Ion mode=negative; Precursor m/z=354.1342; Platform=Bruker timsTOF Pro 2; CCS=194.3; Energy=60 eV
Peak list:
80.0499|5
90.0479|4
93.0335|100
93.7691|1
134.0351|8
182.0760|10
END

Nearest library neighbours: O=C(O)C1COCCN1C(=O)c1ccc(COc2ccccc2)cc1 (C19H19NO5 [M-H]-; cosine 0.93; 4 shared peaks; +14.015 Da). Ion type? [M-H]-. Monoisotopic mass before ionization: 355.1420. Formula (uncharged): C20H21NO5. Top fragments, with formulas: 93.0335 C6H5O-; 90.0479 C7H6-; 80.0499 C5H6N-. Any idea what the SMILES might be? O=C(O)CC1CN(C(=O)c2ccc(COc3ccccc3)cc2)CCO1.
